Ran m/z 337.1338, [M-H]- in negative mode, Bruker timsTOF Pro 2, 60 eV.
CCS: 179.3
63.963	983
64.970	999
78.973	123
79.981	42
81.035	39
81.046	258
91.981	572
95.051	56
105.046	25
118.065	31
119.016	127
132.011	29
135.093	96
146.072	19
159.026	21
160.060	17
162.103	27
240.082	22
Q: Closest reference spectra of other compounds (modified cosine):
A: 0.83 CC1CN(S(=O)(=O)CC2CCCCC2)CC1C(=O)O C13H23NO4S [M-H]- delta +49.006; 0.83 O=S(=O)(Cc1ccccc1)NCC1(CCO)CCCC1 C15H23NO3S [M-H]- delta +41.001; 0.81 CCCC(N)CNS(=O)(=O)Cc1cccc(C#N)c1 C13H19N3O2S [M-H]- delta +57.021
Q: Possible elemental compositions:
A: C15H22N4O3S (-0.5 ppm), C23H18N2O (-2.5 ppm), C13H19FN8S (-7.9 ppm), C17H26Cl2F2 (+9.2 ppm); 54 CHNOPSFCl formulas within 10 ppm
Q: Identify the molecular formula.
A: C15H22N4O3S
Q: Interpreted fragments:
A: 119.016 C4H7O2S-, 91.981 CH2NO2S-, 81.046 C4H5N2-, 64.970 HO2S-, 63.963 O2S-
Q: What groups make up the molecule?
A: nitrile, sulfonamide, pyrazole
Q: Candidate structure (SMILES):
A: Cn1nccc1C1OCCCC1CNS(=O)(=O)CC1(C#N)CC1
Q: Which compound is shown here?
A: 1-(1-cyanocyclopropyl)-N-{[(2R,3S)-2-(1-methyl-1H-pyrazol-5-yl)oxan-3-yl]methyl}methanesulfonamide
